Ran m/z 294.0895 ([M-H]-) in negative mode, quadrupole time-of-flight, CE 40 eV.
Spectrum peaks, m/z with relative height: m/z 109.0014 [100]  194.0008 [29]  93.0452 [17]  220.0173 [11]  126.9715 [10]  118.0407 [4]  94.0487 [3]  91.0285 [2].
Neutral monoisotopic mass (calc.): 295.0966. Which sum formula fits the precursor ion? C11H15F3N3OS-. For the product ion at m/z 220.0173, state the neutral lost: C4H10O. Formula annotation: C11H16F3N3OS. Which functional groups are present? trifluoromethyl. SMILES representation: CC(C)(C)OC1CC(Nc2nnc(C(F)(F)F)s2)C1.
